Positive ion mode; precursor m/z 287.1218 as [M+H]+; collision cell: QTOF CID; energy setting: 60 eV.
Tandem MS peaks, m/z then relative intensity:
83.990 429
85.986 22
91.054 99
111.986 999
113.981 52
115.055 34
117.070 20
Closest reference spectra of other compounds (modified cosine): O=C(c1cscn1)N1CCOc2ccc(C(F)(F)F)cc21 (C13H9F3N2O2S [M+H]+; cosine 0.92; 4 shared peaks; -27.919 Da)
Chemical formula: C16H18N2OS
Count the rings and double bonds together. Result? 9
SMILES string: CC1CN(C(=O)c2cscn2)CCC1c1ccccc1
